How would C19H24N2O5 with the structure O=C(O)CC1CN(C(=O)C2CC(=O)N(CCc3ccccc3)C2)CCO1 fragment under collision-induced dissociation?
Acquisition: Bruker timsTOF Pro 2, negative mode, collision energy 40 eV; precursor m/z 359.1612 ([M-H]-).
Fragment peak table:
productMz = [98.0251, 110.0251, 128.0344, 142.0505, 188.1085, 214.0880, 232.0978]
ab = [3, 12, 22, 2, 15, 20, 100]
assignment = ["C4H4NO2-", "C5H4NO2-", "C5H6NO3-", "C6H8NO3-", "C12H14NO-", "C13H12NO2-", ""]
Collision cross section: 183.9
